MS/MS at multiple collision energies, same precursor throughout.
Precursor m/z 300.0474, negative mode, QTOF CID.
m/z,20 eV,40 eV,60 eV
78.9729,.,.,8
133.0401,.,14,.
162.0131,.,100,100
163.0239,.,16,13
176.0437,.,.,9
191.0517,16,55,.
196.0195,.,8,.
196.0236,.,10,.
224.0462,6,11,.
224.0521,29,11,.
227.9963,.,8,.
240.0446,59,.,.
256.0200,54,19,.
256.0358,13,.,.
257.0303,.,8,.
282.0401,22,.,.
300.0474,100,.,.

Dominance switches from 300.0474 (C11H14N3O3S2-) to 162.0131 (C7H4N3S-) across the collision energy range.
1. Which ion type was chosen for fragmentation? [M-H]-
2. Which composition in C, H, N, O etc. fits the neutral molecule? C11H15N3O3S2
3. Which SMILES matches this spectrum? CCn1c(SCCO)nc2cc(S(N)(=O)=O)ccc21
